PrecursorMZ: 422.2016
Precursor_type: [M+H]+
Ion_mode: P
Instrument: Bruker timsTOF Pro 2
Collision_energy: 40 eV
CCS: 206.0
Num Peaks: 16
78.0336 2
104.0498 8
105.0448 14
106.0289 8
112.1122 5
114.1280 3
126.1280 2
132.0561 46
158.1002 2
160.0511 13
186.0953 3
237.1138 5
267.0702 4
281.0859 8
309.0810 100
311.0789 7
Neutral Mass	421.1936
Formula	C23H27N5OS
Smiles	Cc1ccccc1-n1c(SCC(=O)N2CC(C)CC(C)C2)nnc1-c1cccnc1
